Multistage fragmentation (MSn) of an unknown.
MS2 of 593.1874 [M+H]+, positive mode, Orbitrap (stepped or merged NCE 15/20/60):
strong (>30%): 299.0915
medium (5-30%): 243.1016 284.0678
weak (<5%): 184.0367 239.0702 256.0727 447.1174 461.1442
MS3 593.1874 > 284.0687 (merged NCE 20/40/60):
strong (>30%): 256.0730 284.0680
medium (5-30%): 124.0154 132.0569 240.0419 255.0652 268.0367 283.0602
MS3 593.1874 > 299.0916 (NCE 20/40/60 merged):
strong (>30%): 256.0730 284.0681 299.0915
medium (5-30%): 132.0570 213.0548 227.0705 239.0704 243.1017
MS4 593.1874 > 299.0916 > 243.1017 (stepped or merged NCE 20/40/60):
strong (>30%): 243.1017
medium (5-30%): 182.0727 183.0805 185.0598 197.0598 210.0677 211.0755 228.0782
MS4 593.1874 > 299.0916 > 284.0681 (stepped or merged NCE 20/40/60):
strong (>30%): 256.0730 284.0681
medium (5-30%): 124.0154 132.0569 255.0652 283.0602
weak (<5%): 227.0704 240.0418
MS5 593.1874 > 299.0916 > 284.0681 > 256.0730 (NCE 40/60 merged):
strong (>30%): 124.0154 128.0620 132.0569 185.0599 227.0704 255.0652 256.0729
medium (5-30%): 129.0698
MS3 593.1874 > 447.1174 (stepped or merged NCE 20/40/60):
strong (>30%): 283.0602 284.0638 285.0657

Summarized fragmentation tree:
C28H33O14+ -(C12H21O9)-> C16H12O5+
C28H33O14+ -(C11H18O9)-> C17H15O5+ -(C2O2)-> C15H15O3+
C28H33O14+ -(C11H18O9)-> C17H15O5+ -(CH3)-> C16H12O5+ -(CO)-> C15H12O4+
FORMULA	C28H32O14
CLASS	Isoflavonoids / Isoflavonoid O-glycosides
NP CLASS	Shikimates and Phenylpropanoids > Isoflavonoids
SMILES	COc1ccc(-c2coc3cc(OC4OC(COC5OCC(O)(CO)C5O)C(O)C(O)C4O)c(OC)cc3c2=O)cc1
MAIN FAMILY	Rutaceae
